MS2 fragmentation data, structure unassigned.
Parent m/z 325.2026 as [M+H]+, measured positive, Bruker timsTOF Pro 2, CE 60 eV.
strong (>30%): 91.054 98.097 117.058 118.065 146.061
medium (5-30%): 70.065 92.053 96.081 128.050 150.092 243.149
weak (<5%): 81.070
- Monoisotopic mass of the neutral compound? 324.1950
- Write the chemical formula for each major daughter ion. 243.149 C15H19N2O+, 150.092 C9H12NO+, 146.061 C9H8NO+, 128.050 C9H6N+, 118.065 C8H8N+, 117.058 C8H7N+, 98.097 C6H12N+, 91.054 C7H7+
- Which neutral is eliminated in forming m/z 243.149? C4H6N2
- Anyone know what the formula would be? C19H24N4O
- What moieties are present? amide; pyridine; piperidine; pyrazole
- Proposed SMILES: Cc1cnn(CC2CCCCN2C(=O)C2CC2c2cccnc2)c1
